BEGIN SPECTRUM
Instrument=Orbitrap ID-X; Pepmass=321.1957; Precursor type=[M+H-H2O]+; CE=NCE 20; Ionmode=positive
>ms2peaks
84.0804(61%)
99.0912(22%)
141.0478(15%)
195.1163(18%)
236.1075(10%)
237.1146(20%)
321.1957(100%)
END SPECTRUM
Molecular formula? C21H26N2O2. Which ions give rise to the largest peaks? 237.1146 C16H15NO+, 99.0912 C5H11N2+, 84.0804 C5H10N+. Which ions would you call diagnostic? 84.0804 = tetrahydropyridinium (piperidine type). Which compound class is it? Diphenylmethanes. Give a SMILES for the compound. c1ccc(C)cc1C(O)(C(=O)NN1CCCCC1)c1cccc(C)c1.
